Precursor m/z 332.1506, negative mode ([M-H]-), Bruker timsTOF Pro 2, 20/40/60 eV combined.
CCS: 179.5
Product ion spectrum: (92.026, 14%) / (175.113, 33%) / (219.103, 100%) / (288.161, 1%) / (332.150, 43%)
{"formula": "C18H23NO5", "smiles": "O=C(O)C1COCCN1C(=O)c1cccc(OC2CCCCC2)c1", "name": "4-[3-(cyclohexyloxy)benzoyl]morpholine-3-carboxylic acid"}
